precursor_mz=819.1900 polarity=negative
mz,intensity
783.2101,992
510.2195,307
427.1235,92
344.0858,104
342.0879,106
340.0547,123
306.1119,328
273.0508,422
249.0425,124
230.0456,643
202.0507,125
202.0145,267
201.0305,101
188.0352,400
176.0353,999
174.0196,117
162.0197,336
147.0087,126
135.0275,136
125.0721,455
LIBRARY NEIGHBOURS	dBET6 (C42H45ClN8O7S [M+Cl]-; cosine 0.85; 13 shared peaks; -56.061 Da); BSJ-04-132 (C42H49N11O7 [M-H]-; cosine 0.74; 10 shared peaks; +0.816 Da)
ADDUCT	[M+Cl]-
FORMULA	C38H37ClN8O7S
NAME	dBET1
SMILES	Cc1sc2c(c1C)C(c1ccc(Cl)cc1)=NC(CC(=O)NCCCCNC(=O)COc1cccc3c1C(=O)N(C1CCC(=O)NC1=O)C3=O)c1nnc(C)n1-2
INSTRUMENT	Orbitrap ID-X
COLLISION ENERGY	merged NCE 15/20/60
